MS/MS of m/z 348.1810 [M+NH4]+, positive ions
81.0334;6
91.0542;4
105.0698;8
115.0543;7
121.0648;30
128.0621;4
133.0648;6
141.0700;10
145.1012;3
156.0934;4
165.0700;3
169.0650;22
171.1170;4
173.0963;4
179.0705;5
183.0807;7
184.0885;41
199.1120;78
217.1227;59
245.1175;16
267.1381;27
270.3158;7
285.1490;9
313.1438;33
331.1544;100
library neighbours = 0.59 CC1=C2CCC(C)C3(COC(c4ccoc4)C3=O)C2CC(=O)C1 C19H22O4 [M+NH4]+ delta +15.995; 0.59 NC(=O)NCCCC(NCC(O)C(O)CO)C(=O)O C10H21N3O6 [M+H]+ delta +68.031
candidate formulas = C19H22O5 (+1.4 ppm), C14H25F3O3S (-1.4 ppm), C12H19F5N4O (-2.2 ppm), C9H20F2N6O5 (+2.6 ppm), C11H26N2O7S (+3.3 ppm); 25 CHNOPSFCl formulas within 5 ppm
formula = C19H22O5
precursor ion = C19H26NO5+
np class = Terpenoids; Diterpenoids; Colensane and Clerodane diterpenoids
groups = lactone; ketone; alcohol; furan
name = 5'-(furan-3-yl)-4a-hydroxy-4,7-dimethylspiro[5,6,7,8a-tetrahydro-1H-naphthalene-8,3'-oxolane]-2,2'-dione
smiles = CC1=CC(=O)CC2C1(O)CCC(C)C21CC(c2ccoc2)OC1=O
reported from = Croton schiedeanus
instrument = Orbitrap ID-X, MSn scans merged into one pseudo-MS2
collision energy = merged NCE 15/20/40/60
